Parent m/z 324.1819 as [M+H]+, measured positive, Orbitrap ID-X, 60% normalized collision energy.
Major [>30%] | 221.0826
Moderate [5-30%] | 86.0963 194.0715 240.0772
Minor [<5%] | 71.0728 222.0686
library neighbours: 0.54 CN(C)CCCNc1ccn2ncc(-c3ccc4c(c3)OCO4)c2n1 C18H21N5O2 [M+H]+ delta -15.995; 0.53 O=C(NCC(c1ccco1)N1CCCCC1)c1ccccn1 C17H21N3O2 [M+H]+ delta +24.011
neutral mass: 323.1746
formula: C18H21N5O
fragments: 221.0826 C13H9N4+, 194.0715 C12H8N3+, 86.0963 C5H12N+
smiles: CC(CN(C)C)NC(=O)c1cccc2[nH]c(-c3ccncc3)nc12
